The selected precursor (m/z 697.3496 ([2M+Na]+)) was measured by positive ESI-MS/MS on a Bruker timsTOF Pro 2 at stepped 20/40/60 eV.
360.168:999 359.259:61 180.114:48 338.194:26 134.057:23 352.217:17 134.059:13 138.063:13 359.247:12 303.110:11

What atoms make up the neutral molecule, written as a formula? C20H23N3O2
Peak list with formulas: 360.168 C20H23N3NaO2+, 180.114 C9H14N3O+
Which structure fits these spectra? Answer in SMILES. O=C(CCc1ccccn1)NC(Cc1ccccc1)C(=O)NC1CC1
Title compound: N-cyclopropyl-3-phenyl-2-[3-(pyridin-2-yl)propanamido]propanamide
